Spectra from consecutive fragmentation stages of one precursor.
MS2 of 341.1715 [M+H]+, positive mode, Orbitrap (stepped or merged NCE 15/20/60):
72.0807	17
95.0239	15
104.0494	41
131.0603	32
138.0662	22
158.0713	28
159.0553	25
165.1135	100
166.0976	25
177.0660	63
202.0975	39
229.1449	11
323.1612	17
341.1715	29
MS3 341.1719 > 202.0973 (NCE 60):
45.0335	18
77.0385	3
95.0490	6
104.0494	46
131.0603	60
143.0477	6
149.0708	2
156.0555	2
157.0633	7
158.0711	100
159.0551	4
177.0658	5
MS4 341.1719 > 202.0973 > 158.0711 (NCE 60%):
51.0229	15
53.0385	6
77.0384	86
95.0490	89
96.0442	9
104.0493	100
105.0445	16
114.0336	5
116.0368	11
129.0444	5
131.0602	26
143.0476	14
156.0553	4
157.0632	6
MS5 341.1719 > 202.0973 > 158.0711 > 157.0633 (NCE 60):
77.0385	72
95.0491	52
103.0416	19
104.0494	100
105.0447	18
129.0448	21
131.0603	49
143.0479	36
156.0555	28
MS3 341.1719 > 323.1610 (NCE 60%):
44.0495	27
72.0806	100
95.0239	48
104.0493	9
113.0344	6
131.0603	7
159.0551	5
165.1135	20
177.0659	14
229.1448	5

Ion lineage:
C17H21N6O2+ -(C6H9N3O)-> C11H12N3O+ -(C2H4O)-> C9H8N3+ -(H)-> C9H7N3+
C17H21N6O2+ -(H2O)-> C17H19N6O+
1. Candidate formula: C17H20N6O2
2. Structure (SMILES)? CCN(CCNC(=O)c1ccn[nH]1)C(=O)c1cc(C)cc2cn[nH]c12
